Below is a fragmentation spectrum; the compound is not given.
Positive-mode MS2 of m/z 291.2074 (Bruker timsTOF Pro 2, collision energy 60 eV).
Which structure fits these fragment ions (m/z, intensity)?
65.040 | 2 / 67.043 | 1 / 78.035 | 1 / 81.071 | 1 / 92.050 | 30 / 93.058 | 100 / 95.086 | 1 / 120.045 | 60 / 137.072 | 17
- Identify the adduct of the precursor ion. [M+H]+
- Formula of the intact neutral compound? C17H26N2O2
- Which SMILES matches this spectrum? C1C(C)(C)CC(C)CC1(CO)NC(=O)Cc1cccnc1
